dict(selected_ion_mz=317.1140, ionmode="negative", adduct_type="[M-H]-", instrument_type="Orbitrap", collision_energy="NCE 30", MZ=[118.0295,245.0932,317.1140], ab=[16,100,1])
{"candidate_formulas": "C16H18N2O5 (-0.9 ppm), C19H23ClS (+1.2 ppm), C11H18F4N2O4 (+3.2 ppm), C16H21ClF2O2 (+4.6 ppm); 26 CHNOPSFCl formulas within 5 ppm", "formula": "C16H18N2O5", "smiles": "C(=O)(O)CCN(C(=O)c1nccc2occc12)C1CCOCC1"}
